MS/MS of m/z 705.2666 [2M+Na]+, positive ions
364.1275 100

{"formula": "C18H19N3O4", "instrument": "Bruker timsTOF Pro 2", "collision_energy": "20 eV", "ccs": "244.2"}
